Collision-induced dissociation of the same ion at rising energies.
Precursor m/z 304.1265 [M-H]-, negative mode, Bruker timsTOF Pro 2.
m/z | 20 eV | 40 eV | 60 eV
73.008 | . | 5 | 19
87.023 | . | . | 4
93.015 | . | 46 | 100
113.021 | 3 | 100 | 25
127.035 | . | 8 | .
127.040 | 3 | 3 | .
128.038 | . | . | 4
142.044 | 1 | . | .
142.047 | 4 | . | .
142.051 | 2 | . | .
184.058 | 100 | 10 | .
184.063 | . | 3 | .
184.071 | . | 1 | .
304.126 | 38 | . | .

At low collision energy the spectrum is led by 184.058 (C9H8F2NO-); at high energy, 93.015 (C6H2F-) takes over.
1. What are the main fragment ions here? 184.058 C9H8F2NO-, 113.021 C6H3F2-, 93.015 C6H2F-, 73.008 C6H-
2. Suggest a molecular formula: C16H17F2N3O
3. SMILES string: CC(NCC(=O)NCc1cc(F)cc(F)c1)c1ccncc1
4. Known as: N-[(3,5-difluorophenyl)methyl]-2-{[1-(pyridin-4-yl)ethyl]amino}acetamide
